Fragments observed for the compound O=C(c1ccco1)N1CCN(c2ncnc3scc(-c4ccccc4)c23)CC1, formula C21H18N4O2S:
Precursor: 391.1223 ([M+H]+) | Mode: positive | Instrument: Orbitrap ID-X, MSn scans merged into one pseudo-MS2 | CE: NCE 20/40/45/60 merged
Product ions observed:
intense, > 30 %: 95.0126 [C5H3O2+]	164.0705 [C9H10NO2+]	254.0745 [C14H12N3S+]	391.1220 [C21H19N4O2S+] | moderate, 5–30 %: 44.0495 [C2H6N+]	65.0385	138.0549 [C7H8NO2+]	140.0493	149.0231	211.0325 [C12H7N2S+] | faint, ≤ 5 %: 67.0177 [C4H3O+]	184.0214
